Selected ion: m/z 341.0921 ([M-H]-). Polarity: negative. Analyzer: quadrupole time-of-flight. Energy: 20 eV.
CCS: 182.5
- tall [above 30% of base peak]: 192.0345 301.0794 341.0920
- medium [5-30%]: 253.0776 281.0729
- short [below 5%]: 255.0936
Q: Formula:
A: C16H14F4N2O2
Q: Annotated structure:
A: Cc1cc(=O)c(C(=O)N(Cc2ccc(F)cc2)CC(F)(F)F)c[nH]1
Q: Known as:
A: N-[(4-fluorophenyl)methyl]-6-methyl-4-oxo-N-(2,2,2-trifluoroethyl)-1,4-dihydropyridine-3-carboxamide
